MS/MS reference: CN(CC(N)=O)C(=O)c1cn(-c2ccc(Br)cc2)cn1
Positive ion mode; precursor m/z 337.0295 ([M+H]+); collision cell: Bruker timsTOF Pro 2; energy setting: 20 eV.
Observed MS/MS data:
mz:292.009, ab:1.00
mz:320.003, ab:0.59
mz:248.966, ab:0.53
mz:321.002, ab:0.05
Collision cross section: 171.5
